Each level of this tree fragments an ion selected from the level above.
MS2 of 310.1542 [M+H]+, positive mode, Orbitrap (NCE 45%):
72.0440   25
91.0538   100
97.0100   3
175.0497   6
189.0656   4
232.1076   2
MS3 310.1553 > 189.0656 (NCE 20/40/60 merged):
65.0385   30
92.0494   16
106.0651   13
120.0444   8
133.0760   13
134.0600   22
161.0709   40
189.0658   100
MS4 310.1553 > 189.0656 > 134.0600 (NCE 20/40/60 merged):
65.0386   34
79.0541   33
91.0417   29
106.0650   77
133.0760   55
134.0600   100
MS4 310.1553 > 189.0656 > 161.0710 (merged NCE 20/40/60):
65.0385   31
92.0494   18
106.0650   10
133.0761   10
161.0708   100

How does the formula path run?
C18H20N3O2+ -(C8H11N)-> C10H9N2O2+ -(C2HNO)-> C8H8NO+
C18H20N3O2+ -(C8H11N)-> C10H9N2O2+ -(CO)-> C9H9N2O+
Q: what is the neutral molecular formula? C18H19N3O2
Please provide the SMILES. c1cccc(Cn2c(C)nc3c(O)cc(C(=O)N(C)C)cc32)c1
